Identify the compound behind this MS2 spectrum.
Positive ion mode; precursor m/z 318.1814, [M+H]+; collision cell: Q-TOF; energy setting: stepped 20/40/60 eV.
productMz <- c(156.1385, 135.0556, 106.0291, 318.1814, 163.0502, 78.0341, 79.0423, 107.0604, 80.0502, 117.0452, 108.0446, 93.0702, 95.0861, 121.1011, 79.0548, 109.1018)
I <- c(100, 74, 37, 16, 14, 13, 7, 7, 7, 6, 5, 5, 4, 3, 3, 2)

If [M+H]+ is correct, the neutral compound is 318.1814 - 1.0073 = 317.1741 Da.
Mass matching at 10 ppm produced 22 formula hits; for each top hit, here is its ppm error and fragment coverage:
C17H23N3O3 +0.6 ppm, 100%
C10H23N9OS -1.6 ppm, 93%
C11H24N7O2P +3.8 ppm, 93%
C10H20FN9O2 +5.4 ppm, 93%
C13H19N9O +9.0 ppm, 95%
Consensus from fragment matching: C17H23N3O3 (+0.6 ppm error, RDBE 8).
Product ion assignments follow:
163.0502 C8H7N2O2+, loss of C9H17NO
156.1385 C9H18NO+, loss of C8H6N2O2
135.0556 C7H7N2O+, loss of C10H17NO2
106.0291 C6H4NO+, loss of C11H20N2O2
78.0341 C5H4N+, loss of C12H20N2O3
Fragmentation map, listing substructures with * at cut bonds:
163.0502 *C(=O)CNC(=O)c1cccnc1
156.1385 *N1CCCC1C1CCOCC1
135.0556 *CNC(=O)c1cccnc1
106.0291 *C(=O)c1cccnc1
The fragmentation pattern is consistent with O=C(NCC(=O)N1CCCC1C1CCOCC1)c1cccnc1, formula C17H23N3O3.
